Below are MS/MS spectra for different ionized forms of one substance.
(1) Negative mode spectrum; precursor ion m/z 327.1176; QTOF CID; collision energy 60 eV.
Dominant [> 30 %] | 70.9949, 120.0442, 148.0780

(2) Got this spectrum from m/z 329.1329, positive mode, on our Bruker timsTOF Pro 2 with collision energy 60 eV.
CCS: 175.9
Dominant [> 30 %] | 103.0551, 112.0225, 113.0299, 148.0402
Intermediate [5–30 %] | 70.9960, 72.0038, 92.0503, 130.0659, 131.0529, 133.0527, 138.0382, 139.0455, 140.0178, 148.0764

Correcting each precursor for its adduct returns 328.1249 from 327.1176 as [M-H]-, 328.1256 from 329.1329 as [M+H]+.
Empirical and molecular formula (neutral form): C18H20N2O2S
For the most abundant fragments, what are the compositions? from the [M-H]- precursor, 148.0780 C9H10NO-, 120.0442 C7H6NO-
Connectivity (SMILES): Cc1nc(CC2CC2)sc1C(=O)N1CCCc2cccc(O)c21
